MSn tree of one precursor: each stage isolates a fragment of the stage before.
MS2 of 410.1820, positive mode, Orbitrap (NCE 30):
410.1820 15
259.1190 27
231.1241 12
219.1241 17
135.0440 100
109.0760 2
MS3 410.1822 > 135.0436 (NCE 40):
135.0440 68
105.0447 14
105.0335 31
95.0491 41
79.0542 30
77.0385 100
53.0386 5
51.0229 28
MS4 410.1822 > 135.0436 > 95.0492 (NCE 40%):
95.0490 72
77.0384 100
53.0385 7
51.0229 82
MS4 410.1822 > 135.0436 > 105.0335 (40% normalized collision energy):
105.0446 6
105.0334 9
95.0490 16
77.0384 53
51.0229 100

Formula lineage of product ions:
C21H24N5O4+ -(C13H17N5O2)-> C8H7O2+ -(C2O)-> C6H7O+
C21H24N5O4+ -(C13H17N5O2)-> C8H7O2+ -(CH2O)-> C7H5O+
1. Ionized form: [M+H]+
2. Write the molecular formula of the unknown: C21H23N5O4
3. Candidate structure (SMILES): c1(C)c(C)nc(-n2nc(C)cc2C)n(CC(=O)NCc2ccc3c(c2)OCO3)c1=O
